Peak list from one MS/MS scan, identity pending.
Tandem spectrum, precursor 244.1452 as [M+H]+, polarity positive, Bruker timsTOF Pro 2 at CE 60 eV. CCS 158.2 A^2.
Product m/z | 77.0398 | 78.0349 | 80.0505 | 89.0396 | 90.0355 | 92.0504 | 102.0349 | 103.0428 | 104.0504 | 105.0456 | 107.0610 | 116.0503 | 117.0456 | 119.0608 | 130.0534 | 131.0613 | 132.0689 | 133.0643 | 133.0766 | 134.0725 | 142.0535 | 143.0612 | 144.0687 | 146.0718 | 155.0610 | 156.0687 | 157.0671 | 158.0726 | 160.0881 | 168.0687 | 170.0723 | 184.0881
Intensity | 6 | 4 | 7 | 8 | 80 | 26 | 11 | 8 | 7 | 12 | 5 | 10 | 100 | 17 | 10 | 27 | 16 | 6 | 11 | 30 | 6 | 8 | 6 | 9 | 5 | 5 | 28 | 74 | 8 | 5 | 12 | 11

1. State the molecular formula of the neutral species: C14H17N3O
2. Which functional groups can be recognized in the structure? aniline nitrogen; nitrile; pyridine; morpholine
3. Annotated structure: Cc1ccnc(N2CCOC(C3CC3)C2)c1C#N
4. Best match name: 2-(2-cyclopropylmorpholin-4-yl)-4-methylpyridine-3-carbonitrile
